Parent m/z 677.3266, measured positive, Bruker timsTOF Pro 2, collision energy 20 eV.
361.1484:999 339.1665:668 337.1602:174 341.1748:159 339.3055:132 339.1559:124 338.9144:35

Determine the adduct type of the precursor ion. [2M+H]+
Which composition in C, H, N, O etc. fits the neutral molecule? C15H22N4O5
